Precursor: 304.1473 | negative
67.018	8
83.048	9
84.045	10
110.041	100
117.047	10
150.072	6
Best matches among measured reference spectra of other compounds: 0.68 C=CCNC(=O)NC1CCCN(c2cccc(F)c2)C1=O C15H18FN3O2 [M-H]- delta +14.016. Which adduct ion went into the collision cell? [M-H]-. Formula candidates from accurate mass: C7H22F2N7O2P (+1.7 ppm), C16H20FN3O2 (+2.0 ppm), C15H25ClFNO2 (-4.0 ppm), C11H23N5O3S (+7.9 ppm), C13H24FN3O2S (-9.0 ppm); 20 CHNOPSFCl formulas within 10 ppm. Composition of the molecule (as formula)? C16H20FN3O2. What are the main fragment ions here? 150.072 C9H9FN-, 110.041 C6H5FN-, 84.045 C4H6NO-, 83.048 C5H7O-, 67.018 C4H3O-. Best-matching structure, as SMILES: CC(=O)N1CC(NC(=O)C2CCN(c3ccccc3F)C2)C1. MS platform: Bruker timsTOF Pro 2. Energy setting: 60 eV. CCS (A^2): 178.4.
